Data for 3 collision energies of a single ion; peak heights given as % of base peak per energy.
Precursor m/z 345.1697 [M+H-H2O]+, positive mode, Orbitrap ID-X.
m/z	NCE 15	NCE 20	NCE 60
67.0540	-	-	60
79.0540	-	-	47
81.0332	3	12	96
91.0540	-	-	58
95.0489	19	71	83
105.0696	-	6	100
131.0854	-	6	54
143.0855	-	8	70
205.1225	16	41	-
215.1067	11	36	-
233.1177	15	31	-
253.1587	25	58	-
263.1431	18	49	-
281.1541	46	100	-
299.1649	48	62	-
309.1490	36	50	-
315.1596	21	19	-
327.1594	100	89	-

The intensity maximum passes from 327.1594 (C20H23O4+) at low energy to 105.0696 (C8H9+) at high energy.
Fragments	327.1594 C20H23O4+, 315.1596 C19H23O4+, 309.1490 C20H21O3+, 299.1649 C19H23O3+, 281.1541 C19H21O2+, 263.1431 C19H19O+, 253.1587 C18H21O+, 233.1177 C14H17O3+
Formula	C20H26O6
Smiles	CC1CC(O)C2(CO)C(CO)=CCCC2C12CC(c1ccoc1)OC2=O
